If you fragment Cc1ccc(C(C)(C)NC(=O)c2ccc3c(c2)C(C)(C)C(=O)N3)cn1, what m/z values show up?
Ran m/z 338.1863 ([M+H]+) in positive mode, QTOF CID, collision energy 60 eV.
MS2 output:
77.039:7 78.035:7 91.055:7 93.058:7 94.066:72 106.066:36 117.058:13 118.066:13 120.081:11 132.082:11 134.097:100 135.094:54 145.053:9 160.077:27 173.048:9 188.072:36 276.151:5 289.121:8 290.128:8 322.155:7
